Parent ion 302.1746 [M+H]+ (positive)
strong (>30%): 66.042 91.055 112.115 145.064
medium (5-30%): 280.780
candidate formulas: C18H23NO3 (-1.6 ppm), C10H25ClFN5O2 (-2.5 ppm), C11H23N7OS (-3.8 ppm), C15H24FNO4 (-5.4 ppm), C16H20FN5 (-9.8 ppm); 19 CHNOPSFCl formulas within 10 ppm
formula: C18H23NO3
precursor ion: C18H24NO3+
rdbe: 8
smiles: CC(C(=O)N(CC(C)(C)O)C1CC1)c1cc2ccccc2o1
instrument: Bruker timsTOF Pro 2
collision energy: 60 eV
ccs: 253.1
